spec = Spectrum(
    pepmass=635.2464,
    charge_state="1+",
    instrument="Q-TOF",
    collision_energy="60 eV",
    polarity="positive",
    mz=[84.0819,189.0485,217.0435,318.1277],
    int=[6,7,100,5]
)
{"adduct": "[2M+H]+", "formula": "C16H19N3O2S", "groups": "amide; alcohol; aniline nitrogen; benzene ring; piperidine", "smiles": "O=C(c1cccc(NCc2cnsc2)c1)N1CCCC(O)C1"}
